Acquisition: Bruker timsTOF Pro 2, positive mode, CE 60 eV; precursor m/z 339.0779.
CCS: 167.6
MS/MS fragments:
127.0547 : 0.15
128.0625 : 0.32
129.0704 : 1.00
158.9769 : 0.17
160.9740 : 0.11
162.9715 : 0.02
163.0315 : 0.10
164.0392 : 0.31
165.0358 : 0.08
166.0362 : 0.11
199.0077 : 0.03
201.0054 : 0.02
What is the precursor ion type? [M+H]+
Monoisotopic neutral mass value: 338.0701
Precursor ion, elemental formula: C15H17Cl2N4O+
Can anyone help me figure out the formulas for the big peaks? 164.0392 C10H9Cl+; 158.9769 C7H5Cl2+; 129.0704 C10H9+; 128.0625 C10H8+; 127.0547 C10H7+
What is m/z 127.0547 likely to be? C10H7+
Neutral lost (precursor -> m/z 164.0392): C5H8ClN4O
Proposed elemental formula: C15H16Cl2N4O
From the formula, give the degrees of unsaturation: 9
Can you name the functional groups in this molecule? amide; benzene ring; pyrrolidine; aryl chloride
SMILES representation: N1(C(=O)CCn2cncn2)CCCC1c1ccc(Cl)c(Cl)c1
